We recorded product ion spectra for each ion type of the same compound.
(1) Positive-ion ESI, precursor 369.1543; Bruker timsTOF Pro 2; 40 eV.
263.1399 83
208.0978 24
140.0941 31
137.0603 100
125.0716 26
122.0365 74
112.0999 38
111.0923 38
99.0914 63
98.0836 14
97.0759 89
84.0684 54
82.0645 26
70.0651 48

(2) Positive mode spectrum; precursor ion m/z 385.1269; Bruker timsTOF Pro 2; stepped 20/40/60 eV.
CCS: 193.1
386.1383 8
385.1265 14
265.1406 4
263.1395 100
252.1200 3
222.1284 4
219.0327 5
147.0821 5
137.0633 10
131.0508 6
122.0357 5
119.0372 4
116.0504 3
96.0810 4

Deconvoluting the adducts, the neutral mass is 346.1651 from 369.1543 as [M+Na]+; 346.1637 from 385.1269 as [M+K]+.
Formula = C17H22N4O4
Fragments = from the [M+Na]+ precursor, 137.0603 C8H9O2+, 122.0365 C5H4N3O+, 99.0914 C5H11N2+, 97.0759 C5H9N2+, 84.0684 C4H8N2+
Smiles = COc1ccccc1OCC(=O)N1CCN(Cc2noc(C)n2)CC1
